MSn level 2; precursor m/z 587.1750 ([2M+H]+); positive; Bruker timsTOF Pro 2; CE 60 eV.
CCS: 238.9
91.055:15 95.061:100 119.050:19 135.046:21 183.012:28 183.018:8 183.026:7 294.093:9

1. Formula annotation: C13H15N3O3S
2. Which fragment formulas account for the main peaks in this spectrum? 119.050 C8H7O+, 95.061 C5H7N2+, 91.055 C7H7+
3. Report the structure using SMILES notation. c1cc2c(c(S(=O)(=O)NCCc3cn[nH]c3)c1)OCC2
